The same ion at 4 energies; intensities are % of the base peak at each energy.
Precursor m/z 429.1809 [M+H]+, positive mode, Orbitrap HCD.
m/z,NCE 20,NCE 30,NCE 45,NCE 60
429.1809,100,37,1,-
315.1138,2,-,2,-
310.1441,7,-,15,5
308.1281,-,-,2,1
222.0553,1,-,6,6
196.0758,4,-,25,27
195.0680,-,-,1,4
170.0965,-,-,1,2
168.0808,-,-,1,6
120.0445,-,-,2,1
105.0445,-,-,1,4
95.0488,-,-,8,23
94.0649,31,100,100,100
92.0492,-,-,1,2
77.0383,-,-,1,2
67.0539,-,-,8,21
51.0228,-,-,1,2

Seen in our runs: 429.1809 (C26H25N2O4+) tops the low-energy scan, 94.0649 (C6H8N+) tops the high-energy scan.
List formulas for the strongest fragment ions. 310.1441 C19H20NO3+; 196.0758 C13H10NO+; 95.0488 C6H7O+; 94.0649 C6H8N+; 67.0539 C5H7+
Based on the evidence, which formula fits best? C26H24N2O4
Class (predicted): Organic oxygen compounds > Organooxygen compounds > Carbonyl compounds
Putative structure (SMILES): O=C(Nc1ccccc1)Nc1ccc(-c2ccc(C(=O)C3CCCC3C(=O)O)cc2)cc1
